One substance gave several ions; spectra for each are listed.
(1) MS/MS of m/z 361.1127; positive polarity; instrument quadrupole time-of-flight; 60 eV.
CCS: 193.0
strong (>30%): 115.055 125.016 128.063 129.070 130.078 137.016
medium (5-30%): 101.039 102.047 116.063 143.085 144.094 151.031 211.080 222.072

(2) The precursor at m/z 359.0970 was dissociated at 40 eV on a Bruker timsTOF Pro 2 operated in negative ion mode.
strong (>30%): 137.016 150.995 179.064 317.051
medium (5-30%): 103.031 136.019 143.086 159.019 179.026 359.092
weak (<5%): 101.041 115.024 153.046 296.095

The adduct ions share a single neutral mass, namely 360.1054 from 361.1127 as [M+H]+, 360.1043 from 359.0970 as [M-H]-.
Anyone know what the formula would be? C19H18ClFN2O2. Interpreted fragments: from the [M-H]- precursor, 317.051 C16H11ClFN2O2-, 179.064 C11H12Cl-, 179.026 C8H4FN2O2-, 159.019 C8H3N2O2-, 150.995 C8H4ClO-. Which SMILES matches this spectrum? c1(Cl)cccc(C2(C(=O)Nc3ccc(F)c(C(N)=O)c3)CC(C)C2)c1.
